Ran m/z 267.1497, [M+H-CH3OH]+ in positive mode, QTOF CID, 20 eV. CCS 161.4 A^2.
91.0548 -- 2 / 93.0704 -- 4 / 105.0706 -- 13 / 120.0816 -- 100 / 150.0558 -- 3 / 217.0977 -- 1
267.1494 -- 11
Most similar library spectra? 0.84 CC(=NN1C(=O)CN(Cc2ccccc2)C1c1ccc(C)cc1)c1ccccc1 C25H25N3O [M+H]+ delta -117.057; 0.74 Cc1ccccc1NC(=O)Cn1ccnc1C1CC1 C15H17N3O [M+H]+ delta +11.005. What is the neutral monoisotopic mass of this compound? 298.1681. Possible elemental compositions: C9H24FN6O2P (+1.3 ppm), C12H28Cl2N4 (-1.6 ppm), C18H22N2O2 (+1.7 ppm), C16H27O3P (-3.8 ppm), C12H24F2N2O4 (-6.0 ppm); 25 CHNOPSFCl formulas within 10 ppm. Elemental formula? C18H22N2O2. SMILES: COCc1ccccc1CNC(=O)NCc1cccc(C)c1.
